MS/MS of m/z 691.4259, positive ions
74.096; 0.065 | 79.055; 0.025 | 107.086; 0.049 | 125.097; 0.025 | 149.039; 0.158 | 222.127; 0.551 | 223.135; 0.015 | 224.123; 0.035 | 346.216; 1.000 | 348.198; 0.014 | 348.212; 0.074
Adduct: [2M+H]+
Formula: C16H31N3O3S
Smiles: CCN(CC)S(=O)(=O)N1CCN(C(=O)CCC2CCCC2)CC1
Instrument: Bruker timsTOF Pro 2
Collision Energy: 20/40/60 eV combined
Ccs: 275.1
